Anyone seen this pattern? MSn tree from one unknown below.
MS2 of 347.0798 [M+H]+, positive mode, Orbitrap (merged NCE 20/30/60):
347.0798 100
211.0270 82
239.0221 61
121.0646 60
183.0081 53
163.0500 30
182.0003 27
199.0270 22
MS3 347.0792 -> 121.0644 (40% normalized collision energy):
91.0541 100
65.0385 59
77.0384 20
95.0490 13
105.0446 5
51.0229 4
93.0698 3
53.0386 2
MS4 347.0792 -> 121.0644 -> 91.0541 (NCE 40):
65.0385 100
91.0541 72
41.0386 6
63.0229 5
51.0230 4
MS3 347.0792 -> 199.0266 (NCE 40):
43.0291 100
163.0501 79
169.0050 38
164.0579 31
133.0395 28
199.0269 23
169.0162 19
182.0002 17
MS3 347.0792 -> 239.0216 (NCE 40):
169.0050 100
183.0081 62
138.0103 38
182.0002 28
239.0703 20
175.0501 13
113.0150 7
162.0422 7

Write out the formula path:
C17H16ClN2O4+ -(C9H7ClN2O3)-> C8H9O+ -(CH2O)-> C7H7+
C17H16ClN2O4+ -(C9H8O2)-> C8H8ClN2O2+
C17H16ClN2O4+ -(C7H8O)-> C10H8ClN2O3+
FORMULA	C17H15ClN2O4
SMILES	Cc1ccc(OCC(=O)NN=Cc2cc3c(cc2Cl)OCO3)cc1
